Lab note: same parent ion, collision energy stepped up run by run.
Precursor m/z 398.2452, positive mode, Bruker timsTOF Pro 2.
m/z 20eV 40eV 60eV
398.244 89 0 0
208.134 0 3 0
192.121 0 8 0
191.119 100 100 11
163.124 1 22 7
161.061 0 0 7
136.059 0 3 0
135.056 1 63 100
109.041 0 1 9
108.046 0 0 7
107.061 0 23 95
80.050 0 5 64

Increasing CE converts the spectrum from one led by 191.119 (C11H15N2O+) to one led by 135.056 (C7H7N2O+).
Question: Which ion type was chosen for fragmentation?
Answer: [M+H]+
Question: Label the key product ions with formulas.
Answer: 191.119 C11H15N2O+, 163.124 C10H15N2+, 135.056 C7H7N2O+, 107.061 C6H7N2+, 80.050 C5H6N+
Question: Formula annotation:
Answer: C23H31N3O3
Question: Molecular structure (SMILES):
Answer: COc1cc(OC)cc(C2CCN(C(=O)c3cnn(CC(C)C)c3C3CC3)C2)c1
